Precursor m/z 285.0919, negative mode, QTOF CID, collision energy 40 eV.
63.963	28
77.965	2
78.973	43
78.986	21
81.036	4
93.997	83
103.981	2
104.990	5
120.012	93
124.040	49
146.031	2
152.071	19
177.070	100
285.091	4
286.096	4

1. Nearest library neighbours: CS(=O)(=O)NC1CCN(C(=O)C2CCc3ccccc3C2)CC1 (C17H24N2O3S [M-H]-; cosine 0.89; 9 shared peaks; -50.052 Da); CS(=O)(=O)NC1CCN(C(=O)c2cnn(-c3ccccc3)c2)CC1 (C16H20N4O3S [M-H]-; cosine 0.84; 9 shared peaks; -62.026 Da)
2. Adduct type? [M-H]-
3. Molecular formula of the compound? C12H18N2O4S
4. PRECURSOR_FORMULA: C12H17N2O4S-
5. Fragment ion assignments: 177.070 C6H13N2O2S-, 124.040 C6H6NO2-, 120.012 C3H6NO2S-, 93.997 CH4NO2S-, 78.973 HNO2S-
6. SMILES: o1ccc(C(=O)N2CCC(NS(C)(=O)=O)CC2)c1C
